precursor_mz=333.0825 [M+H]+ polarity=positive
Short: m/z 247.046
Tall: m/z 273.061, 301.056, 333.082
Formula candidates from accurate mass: C15H13FN4O2S (+2.7 ppm), C10H13F5N4OS (+6.6 ppm), C14H17FO6S (+6.7 ppm), C7H12ClF3N8O2 (+8.6 ppm), C12H9FN8O3 (-8.9 ppm); 90 CHNOPSFCl formulas within 10 ppm
Formula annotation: C15H13FN4O2S
Can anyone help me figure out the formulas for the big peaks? 301.056 C14H10FN4OS+, 273.061 C13H10FN4S+
Proposed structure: C(C)(Sc1ncnc2c1cnn2-c1ccc(F)cc1)C(=O)OC
Q: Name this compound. methyl 2-{[1-(4-fluorophenyl)-1H-pyrazolo[3,4-d]pyrimidin-4-yl]sulfanyl}propanoate
Instrument: Bruker timsTOF Pro 2
CE: 20 eV
